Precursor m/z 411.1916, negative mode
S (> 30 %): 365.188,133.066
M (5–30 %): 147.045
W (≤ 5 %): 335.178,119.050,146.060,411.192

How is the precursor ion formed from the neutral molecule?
[M+HCOO]-
Which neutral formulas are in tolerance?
C17H35ClN2S2 (+1.0 ppm), C12H24F2N8O3 (-1.5 ppm), C20H28F2N2S (-2.0 ppm), C22H26N2O3 (-2.6 ppm), C15H31N2O6P (+3.9 ppm); 49 CHNOPSFCl formulas within 10 ppm
Molecular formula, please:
C22H26N2O3
Composition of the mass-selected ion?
C23H27N2O5-
Can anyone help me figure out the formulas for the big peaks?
365.188 C22H25N2O3-; 335.178 C21H23N2O2-; 147.045 C9H7O2-; 133.066 C9H9O-
Proposed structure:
CCC(C)NC(=O)c1cccc(CNC(=O)C2COc3ccccc3C2)c1
Which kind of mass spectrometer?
Bruker timsTOF Pro 2
Collision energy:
stepped 20/40/60 eV
CCS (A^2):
202.5
